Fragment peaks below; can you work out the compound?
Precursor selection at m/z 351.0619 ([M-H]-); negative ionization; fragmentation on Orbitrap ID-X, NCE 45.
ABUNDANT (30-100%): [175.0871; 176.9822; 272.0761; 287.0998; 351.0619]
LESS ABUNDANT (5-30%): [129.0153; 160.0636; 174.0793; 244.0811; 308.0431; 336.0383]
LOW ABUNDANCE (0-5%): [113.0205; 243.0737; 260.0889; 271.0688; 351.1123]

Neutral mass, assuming [M-H]-: 351.0619 + 1.0073 = 352.0692 Da.
Mass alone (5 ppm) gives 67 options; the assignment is C16H14F2N2O3S, error -0.4 ppm, RDBE 10.
The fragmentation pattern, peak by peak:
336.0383 C15H10F2N2O3S-, loss of a methyl radical (CH3)
308.0431 C14H10F2N2O2S-, loss of C2H3O
176.9822 C6H3F2O2S-, loss of C10H10N2O
175.0871 C10H11N2O-, loss of C6H2F2O2S
174.0793 C10H10N2O-, loss of C6H3F2O2S
160.0636 C9H8N2O-, loss of C7H5F2O2S
113.0205 C6H3F2-, loss of C10H10N2O3S
Matched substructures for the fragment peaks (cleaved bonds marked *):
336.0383 *N1C(=O)CCc2cc(NS(=O)(=O)c3cc(F)cc(F)c3)ccc21
308.0431 *Cc1cc(NS(=O)(=O)c2cc(F)cc(F)c2)ccc1N(*)C
176.9822 *S(=O)(=O)c1cc(F)cc(F)c1
175.0871 *Nc1ccc2c(c1)CCC(=O)N2C
Correct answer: c12cc(NS(=O)(=O)c3cc(F)cc(F)c3)ccc1N(C)C(=O)CC2 with formula C16H14F2N2O3S
